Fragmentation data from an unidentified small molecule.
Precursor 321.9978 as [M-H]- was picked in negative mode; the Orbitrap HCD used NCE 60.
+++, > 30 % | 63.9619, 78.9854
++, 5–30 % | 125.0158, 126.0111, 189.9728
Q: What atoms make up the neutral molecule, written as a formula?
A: C11H14ClNO4S2
Q: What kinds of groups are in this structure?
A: sulfone; sulfonamide; benzene ring; aryl chloride
Q: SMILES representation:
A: CC1(NS(=O)(=O)c2ccc(Cl)cc2)CCS(=O)(=O)C1
